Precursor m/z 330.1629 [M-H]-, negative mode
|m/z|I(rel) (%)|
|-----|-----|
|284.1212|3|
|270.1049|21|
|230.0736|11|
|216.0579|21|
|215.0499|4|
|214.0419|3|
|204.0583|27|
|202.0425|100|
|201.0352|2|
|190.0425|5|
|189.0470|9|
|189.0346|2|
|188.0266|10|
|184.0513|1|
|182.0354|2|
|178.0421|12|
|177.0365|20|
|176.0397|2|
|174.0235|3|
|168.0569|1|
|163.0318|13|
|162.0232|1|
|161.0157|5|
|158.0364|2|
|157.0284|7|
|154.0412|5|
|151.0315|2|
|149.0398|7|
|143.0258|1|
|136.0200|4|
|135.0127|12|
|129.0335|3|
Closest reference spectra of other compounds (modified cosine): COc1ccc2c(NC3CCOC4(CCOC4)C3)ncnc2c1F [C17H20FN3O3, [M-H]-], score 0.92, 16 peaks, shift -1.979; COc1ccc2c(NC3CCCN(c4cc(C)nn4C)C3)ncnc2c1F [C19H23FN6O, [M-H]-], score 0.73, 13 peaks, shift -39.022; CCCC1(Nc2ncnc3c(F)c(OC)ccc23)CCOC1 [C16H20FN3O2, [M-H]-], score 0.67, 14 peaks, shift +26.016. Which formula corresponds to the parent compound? C18H22FN3O2. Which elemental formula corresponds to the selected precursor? C18H21FN3O2-. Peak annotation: 270.1049 C15H13FN3O-, 216.0579 C11H7FN3O-, 204.0583 C10H7FN3O-, 202.0425 C10H5FN3O-, 163.0318 C8H4FN2O-. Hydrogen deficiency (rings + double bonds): 9. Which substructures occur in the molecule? methoxy, benzene ring, pyrimidine, aryl fluoride. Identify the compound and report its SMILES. COc1ccc2c(NC3CCOC4(CCCC4)C3)ncnc2c1F. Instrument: Bruker timsTOF Pro 2. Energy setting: 60 eV. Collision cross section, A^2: 183.6.
